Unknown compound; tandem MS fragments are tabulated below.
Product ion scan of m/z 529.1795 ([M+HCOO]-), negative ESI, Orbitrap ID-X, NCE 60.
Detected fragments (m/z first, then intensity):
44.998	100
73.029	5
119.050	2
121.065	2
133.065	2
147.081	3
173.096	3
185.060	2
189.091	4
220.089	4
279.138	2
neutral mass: 484.1828
precursor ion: C26H32ClF2O7-
fragments: 189.091 C12H13O2-, 73.029 C3H5O2-, 44.998 CHO2-
formula: C25H31ClF2O5
rdbe: 9
class: Lipids and lipid-like molecules > Steroids and steroid derivatives > Pregnane steroids
groups: ester; ketone; alcohol; steroid-type tetracycle
smiles: CCC(=O)OC1(C(=O)CCl)C(C)CC2C3CC(F)C4=CC(=O)C=CC4(C)C3(F)C(O)CC21C
name: Halobetasol propionate
